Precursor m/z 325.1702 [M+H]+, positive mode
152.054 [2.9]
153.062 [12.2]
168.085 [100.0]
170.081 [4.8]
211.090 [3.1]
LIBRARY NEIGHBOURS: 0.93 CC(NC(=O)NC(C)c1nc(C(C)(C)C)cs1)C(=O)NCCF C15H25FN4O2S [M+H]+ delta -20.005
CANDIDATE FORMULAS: C13H29N2O3PS (-2.2 ppm), C15H24N4O2S (+2.9 ppm), C12H28N4O2S2 (-7.5 ppm), C18H26FO2P (-7.8 ppm), C12H20N8O3 (-9.0 ppm); 32 CHNOPSFCl formulas within 10 ppm
FORMULA: C15H24N4O2S
SMILES: CC(NC(=O)NCC(=O)NC1CC1)c1nc(C(C)(C)C)cs1
INSTRUMENT: Bruker timsTOF Pro 2
COLLISION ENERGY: 40 eV
CCS: 179.8
